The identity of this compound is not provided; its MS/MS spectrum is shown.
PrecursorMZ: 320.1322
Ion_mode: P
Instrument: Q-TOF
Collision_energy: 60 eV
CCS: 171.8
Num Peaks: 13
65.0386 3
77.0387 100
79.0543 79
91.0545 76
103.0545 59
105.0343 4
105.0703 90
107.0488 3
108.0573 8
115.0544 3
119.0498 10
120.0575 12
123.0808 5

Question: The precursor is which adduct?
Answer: [M+H]+
Question: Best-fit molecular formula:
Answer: C17H21NO3S
Question: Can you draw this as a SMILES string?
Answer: COc1cc(C)c(C)cc1S(=O)(=O)NCCc1ccccc1
